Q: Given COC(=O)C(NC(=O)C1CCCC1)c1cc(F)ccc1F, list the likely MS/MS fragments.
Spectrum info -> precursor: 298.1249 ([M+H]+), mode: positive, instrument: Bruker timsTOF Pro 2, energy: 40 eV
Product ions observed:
69.071,0.133 <C5H9+>
97.065,0.048 <C6H9O+>
109.045,0.030 <C7H6F+>
127.036,0.076 <C7H5F2+>
142.047,0.588 <C7H6F2N+>
157.047,1.000 <C8H7F2O+>
185.041,0.037 <C9H7F2O2+>
